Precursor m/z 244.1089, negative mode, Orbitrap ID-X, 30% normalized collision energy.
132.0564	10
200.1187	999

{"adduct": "[M-H]-", "neutral_mass": "245.1164", "formula": "C13H15N3O2", "fragments": "200.1187 C12H14N3-", "rdbe": "8", "smiles": "Cc1cc(C(=O)O)c2cnn(C3CCCC3)c2n1", "name": "1-cyclopentyl-6-methyl-1H-pyrazolo[3,4-b]pyridine-4-carboxylic acid"}
